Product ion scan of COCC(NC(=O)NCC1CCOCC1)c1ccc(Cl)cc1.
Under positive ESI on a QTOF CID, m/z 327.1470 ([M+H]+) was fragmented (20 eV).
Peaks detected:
mz:
99.081 116.108 142.087 159.113 169.042 186.069 295.121 327.148
Rel. Int.:
0.08 0.10 0.05 0.04 1.00 0.10 0.04 0.04
ann:
[C6H11O+] [C6H14NO+] [C7H12NO2+] [C7H15N2O2+] [C9H10ClO+] [C9H13ClNO+] [C15H20ClN2O2+] [C16H24ClN2O3+]
Ion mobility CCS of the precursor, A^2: 181.7
